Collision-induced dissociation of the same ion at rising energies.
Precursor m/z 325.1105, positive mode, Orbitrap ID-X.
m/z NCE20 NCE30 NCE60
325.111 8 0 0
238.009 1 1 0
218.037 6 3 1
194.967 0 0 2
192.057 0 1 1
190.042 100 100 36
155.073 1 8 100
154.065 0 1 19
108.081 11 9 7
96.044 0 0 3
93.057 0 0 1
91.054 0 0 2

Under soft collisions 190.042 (C11H9ClN+) leads; under hard collisions 155.073 (C11H9N+) leads.
Which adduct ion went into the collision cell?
[M+H]+
Which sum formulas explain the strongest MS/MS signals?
190.042 C11H9ClN+; 155.073 C11H9N+; 154.065 C11H8N+; 108.081 C7H10N+
Which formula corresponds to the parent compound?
C19H17ClN2O
Resolved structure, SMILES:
Clc1ccc(-n2cccc2CC(=O)Nc2ccccc2C)cc1
